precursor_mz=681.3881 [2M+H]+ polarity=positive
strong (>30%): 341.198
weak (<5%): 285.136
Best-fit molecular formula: C19H24N4O2
What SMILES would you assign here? CNC(=O)c1ccc(NC(=O)c2cc(C3CC3)n(C(C)(C)C)n2)cc1
Instrument: Bruker timsTOF Pro 2
Which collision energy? 20 eV
Collision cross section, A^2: 272.3
